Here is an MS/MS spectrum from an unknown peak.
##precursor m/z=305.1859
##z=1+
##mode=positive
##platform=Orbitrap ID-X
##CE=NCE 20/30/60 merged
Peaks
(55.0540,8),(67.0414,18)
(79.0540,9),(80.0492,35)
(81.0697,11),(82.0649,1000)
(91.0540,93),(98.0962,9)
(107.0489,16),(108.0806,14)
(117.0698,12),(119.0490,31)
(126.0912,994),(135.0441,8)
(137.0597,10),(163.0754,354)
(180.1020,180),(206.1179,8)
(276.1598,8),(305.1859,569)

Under [M+H]+, neutral M equals 305.1859 - 1.0073 = 304.1786 Da.
Neutral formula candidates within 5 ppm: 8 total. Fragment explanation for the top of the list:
C17H24N2O3 -0.2 ppm, 100%
C12H25ClN6O +2.6 ppm, 94%
C11H25N6O2P +3.2 ppm, 85%
C10H21FN8O2 +4.8 ppm, 85%
The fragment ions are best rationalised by C17H24N2O3 (delta -0.2 ppm, RDBE 7).
Fragment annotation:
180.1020 C10H14NO2+, loss of C7H11NO
163.0754 C10H11O2+, loss of C7H14N2O
126.0912 C7H12NO+, loss of C10H13NO2
91.0540 C7H7+, loss of C10H18N2O3; benzyl/tropylium
82.0649 C5H8N+, loss of C12H17NO3
Bond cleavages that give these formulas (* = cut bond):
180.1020 *NCCc1ccc2c(c1)OCCO2
163.0754 *CCc1ccc2c(c1)OCCO2
126.0912 *C(=O)CCC1CCNC1
82.0649 *CC1CCNC1
The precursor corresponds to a C17H24N2O3 species with structure O=C(CCC1CCNC1)NCCc1ccc2c(c1)OCCO2.
